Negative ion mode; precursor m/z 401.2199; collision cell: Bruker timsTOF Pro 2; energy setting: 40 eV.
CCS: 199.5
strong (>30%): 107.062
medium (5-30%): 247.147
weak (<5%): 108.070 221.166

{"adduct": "[M+HCOO]-", "neutral_mass": "356.2212", "formula": "C20H28N4O2", "fragments": "247.147 C14H19N2O2-; 221.166 C13H21N2O-; 107.062 C6H7N2-", "smiles": "CC(=O)NC1(CNC(=O)Nc2ccnc(C)c2)C2CC3CC(C2)CC1C3"}
